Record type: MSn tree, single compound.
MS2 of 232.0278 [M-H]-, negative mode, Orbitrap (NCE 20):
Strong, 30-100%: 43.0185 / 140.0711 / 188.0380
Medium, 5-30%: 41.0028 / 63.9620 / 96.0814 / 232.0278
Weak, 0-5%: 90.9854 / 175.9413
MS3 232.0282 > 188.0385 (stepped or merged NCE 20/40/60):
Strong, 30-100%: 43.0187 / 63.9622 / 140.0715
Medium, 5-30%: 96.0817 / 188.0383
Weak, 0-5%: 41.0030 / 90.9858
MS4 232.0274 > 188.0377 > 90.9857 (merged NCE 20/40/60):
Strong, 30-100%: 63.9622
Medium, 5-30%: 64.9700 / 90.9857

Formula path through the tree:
C8H10NO5S- -(CO2)-> C7H10NO3S- -(C5H7NO)-> C2H3O2S-
Formula	C8H11NO5S
Class	Amino acids, peptides, and analogues
Smiles	CC1(C)C(C(=O)O)N2C(=O)CC2S1(=O)=O
Name	Sulbactam
